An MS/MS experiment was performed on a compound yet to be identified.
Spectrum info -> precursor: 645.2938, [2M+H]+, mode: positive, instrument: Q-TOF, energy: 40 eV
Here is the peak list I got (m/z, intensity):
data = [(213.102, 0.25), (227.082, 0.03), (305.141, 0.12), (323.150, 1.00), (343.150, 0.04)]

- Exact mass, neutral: 322.1430
- Proposed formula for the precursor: C36H37N8O4+
- Annotate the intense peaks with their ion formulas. 323.150 C18H19N4O2+; 305.141 C18H17N4O+; 227.082 C13H11N2O2+; 213.102 C13H13N2O+
- Can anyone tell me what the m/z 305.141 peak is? C18H17N4O+
- Candidate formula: C18H18N4O2
- Rings/DBs: 12
- Functional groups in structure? amide, benzene ring, pyridine, pyrazole
- Identity: 3-[(3,5-dimethyl-1H-pyrazol-1-yl)methyl]-N-(4-hydroxypyridin-3-yl)benzamide
- Tentative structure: c1(C)cc(C)n(Cc2cccc(C(=O)Nc3cnccc3O)c2)n1
